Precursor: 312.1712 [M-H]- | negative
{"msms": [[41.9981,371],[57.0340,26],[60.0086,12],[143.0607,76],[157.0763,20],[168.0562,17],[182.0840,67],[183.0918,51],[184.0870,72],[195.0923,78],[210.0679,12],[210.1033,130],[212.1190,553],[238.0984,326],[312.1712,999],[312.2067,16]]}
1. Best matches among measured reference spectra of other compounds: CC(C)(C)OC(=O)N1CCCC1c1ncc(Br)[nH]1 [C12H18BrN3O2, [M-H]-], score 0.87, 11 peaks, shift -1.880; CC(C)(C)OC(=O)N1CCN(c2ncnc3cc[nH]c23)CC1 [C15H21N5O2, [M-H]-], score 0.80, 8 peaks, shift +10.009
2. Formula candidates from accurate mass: C18H23N3O2 (-1.8 ppm), C10H25ClFN7O (-2.7 ppm), C11H23N9S (-3.9 ppm), C12H29Cl2N5 (-4.9 ppm); 13 CHNOPSFCl formulas within 5 ppm
3. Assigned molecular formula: C18H23N3O2
4. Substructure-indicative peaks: 41.9981 = cyanate
5. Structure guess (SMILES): CC(C)(C)OC(=O)N1CCCC1c1ncc(-c2ccccc2)[nH]1
6. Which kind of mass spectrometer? Orbitrap ID-X
7. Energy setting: merged NCE 20/30/60
